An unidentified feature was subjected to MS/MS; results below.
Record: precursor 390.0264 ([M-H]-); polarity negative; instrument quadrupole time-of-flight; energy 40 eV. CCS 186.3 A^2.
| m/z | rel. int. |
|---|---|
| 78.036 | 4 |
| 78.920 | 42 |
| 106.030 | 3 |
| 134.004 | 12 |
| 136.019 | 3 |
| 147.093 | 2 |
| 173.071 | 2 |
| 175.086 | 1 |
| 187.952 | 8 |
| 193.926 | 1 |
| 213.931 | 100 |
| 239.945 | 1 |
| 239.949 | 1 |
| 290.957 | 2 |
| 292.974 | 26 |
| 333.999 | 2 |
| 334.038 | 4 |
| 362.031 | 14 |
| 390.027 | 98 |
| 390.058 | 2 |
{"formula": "C17H15BrFN3O2", "smiles": "O=C(Nc1ccc(Br)c(F)c1)c1cccc(C(=O)N2CCCC2)n1"}
